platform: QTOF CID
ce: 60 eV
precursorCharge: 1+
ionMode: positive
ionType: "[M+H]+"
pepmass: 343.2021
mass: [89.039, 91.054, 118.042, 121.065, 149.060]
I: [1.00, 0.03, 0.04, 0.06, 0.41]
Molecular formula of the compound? C20H26N2O3. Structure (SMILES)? COCc1ccc(C(=O)NCC(c2ccc(C)o2)N2CCCC2)cc1. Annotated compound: 4-(methoxymethyl)-N-[2-(5-methylfuran-2-yl)-2-(pyrrolidin-1-yl)ethyl]benzamide.
